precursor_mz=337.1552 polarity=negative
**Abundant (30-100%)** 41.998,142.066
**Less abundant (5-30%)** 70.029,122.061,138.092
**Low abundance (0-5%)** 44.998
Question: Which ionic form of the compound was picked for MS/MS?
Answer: [M-H]-
Question: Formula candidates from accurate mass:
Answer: C10H20F2N8O3 (-0.5 ppm), C18H24F2N2S (-1.0 ppm), C20H22N2O3 (-1.7 ppm), C12H24ClFN6O2 (-2.5 ppm), C13H28ClN4O2P (-4.0 ppm); 23 CHNOPSFCl formulas within 5 ppm
Question: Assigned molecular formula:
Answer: C20H22N2O3
Question: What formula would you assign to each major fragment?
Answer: 142.066 C10H8N-; 122.061 C7H8NO-; 41.998 CNO-
Question: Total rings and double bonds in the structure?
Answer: 11
Question: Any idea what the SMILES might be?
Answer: O=C(O)C12CCC(C(=O)NCCc3cnc4ccccc4c3)(CC1)C2
Question: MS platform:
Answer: Orbitrap ID-X
Question: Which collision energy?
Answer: NCE 60
